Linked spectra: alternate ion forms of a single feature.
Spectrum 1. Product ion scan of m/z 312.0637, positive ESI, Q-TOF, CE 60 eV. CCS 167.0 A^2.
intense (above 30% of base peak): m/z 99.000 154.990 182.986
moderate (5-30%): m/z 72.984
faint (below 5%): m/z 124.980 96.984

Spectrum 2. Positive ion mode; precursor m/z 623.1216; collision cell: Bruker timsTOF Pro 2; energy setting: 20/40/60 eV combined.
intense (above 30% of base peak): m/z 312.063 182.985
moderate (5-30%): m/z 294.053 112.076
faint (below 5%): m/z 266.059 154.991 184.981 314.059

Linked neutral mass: 311.0564 from 312.0637 as [M+H]+; 311.0572 from 623.1216 as [2M+H]+
Question: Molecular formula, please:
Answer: C14H14ClNO5
Question: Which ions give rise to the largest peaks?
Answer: from the [2M+H]+ precursor, 312.063 C14H15ClNO5+; 294.053 C14H13ClNO4+; 182.985 C8H4ClO3+; 112.076 C6H10NO+
Question: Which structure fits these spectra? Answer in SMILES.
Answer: O=C(O)C1CCCN(C(=O)c2cc(Cl)c3c(c2)OCO3)C1
